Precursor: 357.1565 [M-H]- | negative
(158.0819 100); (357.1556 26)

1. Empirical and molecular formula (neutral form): C18H22N4O4
2. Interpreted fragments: 158.0819 C7H12NO3-
3. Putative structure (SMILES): C1(N(CC(=O)O)C(=O)Cc2nnn(-c3ccccc3)c2C)CCOCC1
4. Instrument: Bruker timsTOF Pro 2
5. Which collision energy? 20 eV
6. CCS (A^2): 198.3
